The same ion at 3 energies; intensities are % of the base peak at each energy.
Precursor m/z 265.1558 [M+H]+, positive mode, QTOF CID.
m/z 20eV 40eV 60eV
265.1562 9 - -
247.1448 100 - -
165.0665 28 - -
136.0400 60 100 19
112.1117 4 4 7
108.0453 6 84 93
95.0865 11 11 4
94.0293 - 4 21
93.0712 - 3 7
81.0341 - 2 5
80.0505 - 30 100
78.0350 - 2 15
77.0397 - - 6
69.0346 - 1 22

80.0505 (C5H6N+) becomes the base peak at high energy, while 247.1448 (C14H19N2O2+) holds that role at low energy.
Fragments	247.1448 C14H19N2O2+; 165.0665 C8H9N2O2+; 136.0400 C7H6NO2+; 108.0453 C6H6NO+; 95.0865 C7H11+; 94.0293 C5H4NO+; 80.0505 C5H6N+; 78.0350 C5H4N+
Formula	C14H20N2O3
Smiles	CCC1(CO)CCCN1C(=O)c1ncoc1C1CC1
